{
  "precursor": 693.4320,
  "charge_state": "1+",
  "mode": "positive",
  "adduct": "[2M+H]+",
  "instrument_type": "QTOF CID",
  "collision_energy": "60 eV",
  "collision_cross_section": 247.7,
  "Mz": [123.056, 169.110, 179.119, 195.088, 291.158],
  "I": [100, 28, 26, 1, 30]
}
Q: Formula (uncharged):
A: C17H26N6O2
Q: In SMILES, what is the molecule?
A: CC(C)(C)n1ncc(C(=O)N2CCC(c3nc(=O)[nH][nH]3)CC2)c1CC
